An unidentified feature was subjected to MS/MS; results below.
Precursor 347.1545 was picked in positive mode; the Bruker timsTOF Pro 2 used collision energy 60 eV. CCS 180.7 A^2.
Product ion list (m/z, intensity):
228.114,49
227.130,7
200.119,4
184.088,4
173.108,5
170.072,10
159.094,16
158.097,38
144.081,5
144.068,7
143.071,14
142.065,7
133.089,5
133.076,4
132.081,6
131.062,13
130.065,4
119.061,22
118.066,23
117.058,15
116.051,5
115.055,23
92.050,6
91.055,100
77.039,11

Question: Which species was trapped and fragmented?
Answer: [M+H]+
Question: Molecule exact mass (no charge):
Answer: 346.1463
Question: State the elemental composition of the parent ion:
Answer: C17H23N4O2S+
Question: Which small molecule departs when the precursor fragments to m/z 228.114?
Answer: C4H9NOS
Question: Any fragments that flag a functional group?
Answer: 91.055 = benzyl/tropylium, 77.039 = phenyl
Question: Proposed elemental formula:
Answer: C17H22N4O2S
Question: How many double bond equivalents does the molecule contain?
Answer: 9
Question: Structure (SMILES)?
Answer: Cc1nc(C(=O)N2CCS(=O)CC2)nn1-c1ccccc1C(C)C
